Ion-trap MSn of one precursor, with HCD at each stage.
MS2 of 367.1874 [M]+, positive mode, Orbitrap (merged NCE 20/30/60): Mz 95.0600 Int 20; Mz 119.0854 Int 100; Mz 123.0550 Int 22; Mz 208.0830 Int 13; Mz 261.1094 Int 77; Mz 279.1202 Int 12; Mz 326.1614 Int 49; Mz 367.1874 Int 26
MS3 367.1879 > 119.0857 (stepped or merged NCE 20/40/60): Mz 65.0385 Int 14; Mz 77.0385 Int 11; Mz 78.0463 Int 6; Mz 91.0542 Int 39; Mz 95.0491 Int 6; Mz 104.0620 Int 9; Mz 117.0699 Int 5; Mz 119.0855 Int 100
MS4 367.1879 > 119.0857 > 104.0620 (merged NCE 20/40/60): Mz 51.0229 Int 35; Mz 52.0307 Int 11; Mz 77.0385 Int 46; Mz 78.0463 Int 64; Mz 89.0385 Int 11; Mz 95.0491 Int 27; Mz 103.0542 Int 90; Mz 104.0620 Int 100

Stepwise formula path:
C19H23N6O2+ -(C10H12N6O2)-> C9H11+ -(CH3)-> C8H8+
formula: C19H23N6O2+
smiles: CC1=NNC2=[N+](C1C)C1C(=O)N(Cc3cc(C)ccc3C)C(=O)N(C)C1=N2
name: 7-[(2,5-dimethylphenyl)methyl]-3,4,9-trimethyl-5,7,9-trihydro-1H,4H-1,2,4-tria zino[4,3-h]purine-6,8-dione
